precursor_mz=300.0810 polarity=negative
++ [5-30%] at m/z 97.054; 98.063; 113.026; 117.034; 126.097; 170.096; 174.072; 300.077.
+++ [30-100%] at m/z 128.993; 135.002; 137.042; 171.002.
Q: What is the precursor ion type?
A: [M-H]-
Q: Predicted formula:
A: C14H17ClFNO3
Q: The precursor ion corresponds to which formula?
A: C14H16ClFNO3-
Q: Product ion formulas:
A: 171.002 C8H5ClFO-, 137.042 C8H6FO-, 128.993 C6H3ClF-
Q: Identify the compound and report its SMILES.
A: CCC(C(=O)O)N1CCOC(c2ccc(F)cc2Cl)C1
Q: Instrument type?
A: Bruker timsTOF Pro 2
Q: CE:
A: 40 eV
Q: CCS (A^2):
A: 171.1
